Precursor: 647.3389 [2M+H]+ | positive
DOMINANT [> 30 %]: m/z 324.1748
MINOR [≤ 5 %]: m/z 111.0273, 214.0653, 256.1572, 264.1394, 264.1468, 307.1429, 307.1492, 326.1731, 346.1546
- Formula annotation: C16H25N3O2S
- DBE: 6
- List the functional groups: amide; urea; thiophene
- Putative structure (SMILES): CC1CCC(C)(NC(=O)CC(NC(N)=O)c2cccs2)CC1
- Which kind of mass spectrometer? Bruker timsTOF Pro 2
- Energy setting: 20 eV
- Collision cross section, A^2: 251.7
